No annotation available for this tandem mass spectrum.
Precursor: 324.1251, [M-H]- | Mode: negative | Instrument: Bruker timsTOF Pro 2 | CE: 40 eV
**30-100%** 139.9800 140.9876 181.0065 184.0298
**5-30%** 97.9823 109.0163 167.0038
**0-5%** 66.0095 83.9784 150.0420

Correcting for [M-H]-, the parent compound comes out at 324.1251 + 1.0073 = 325.1324 Da.
Mass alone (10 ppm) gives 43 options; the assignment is C12H19N7O2S, error +0.9 ppm, RDBE 7.
With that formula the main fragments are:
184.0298 C5H6N5OS-, loss of C7H12N2O
167.0038 C5H3N4OS-, loss of C7H15N3O
150.0420 C5H4N5O-, loss of C7H14N2OS
Each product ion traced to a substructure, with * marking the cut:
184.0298 *Sc1nnc2nc(O)c(C)nn12
150.0420 *c1nnc2nc(O)c(C)nn12
In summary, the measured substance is Cc1nn2c(SCCNC(=O)NC(C)(C)C)nnc2nc1O, of composition C12H19N7O2S.
